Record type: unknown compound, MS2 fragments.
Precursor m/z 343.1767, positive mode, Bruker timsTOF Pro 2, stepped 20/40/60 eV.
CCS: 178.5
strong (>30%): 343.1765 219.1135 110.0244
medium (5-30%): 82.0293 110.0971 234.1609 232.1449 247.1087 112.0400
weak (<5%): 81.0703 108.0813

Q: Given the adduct [M+H]+, what is the neutral mass? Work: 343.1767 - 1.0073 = 342.1694 Da.
Mass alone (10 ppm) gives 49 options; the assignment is C18H22N4O3, error +0.7 ppm, RDBE 10.
Given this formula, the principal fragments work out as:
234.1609 C13H20N3O+, loss of C5H3NO2
232.1449 C13H18N3O+, loss of C5H5NO2
219.1135 C12H15N2O2+, loss of C6H8N2O
112.0400 C5H6NO2+, loss of C13H17N3O
110.0971 C7H12N+, loss of C11H11N3O3
110.0244 C5H4NO2+, loss of C13H19N3O
82.0293 C4H4NO+, loss of C14H19N3O2
The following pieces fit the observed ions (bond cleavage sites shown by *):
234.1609 *N1CC2CCCC2(c2nc(CC3CC3)no2)C1
232.1449 *N1CC2CCCC2(c2nc(CC3CC3)no2)C1
219.1135 *C12CCCC1CN(C(=O)c1conc1C)C2
112.0400 *C(=O)c1conc1C
Everything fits Cc1nocc1C(=O)N1CC2CCCC2(c2nc(CC3CC3)no2)C1, a C18H22N4O3 molecule.
